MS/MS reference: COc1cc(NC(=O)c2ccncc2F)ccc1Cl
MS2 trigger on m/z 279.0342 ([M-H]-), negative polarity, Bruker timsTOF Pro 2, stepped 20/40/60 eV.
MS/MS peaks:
**+++, >30%** 96.0247	279.0336
**++, 5-30%** 76.0183	182.0014
**+, <5%** 151.9906	167.9859
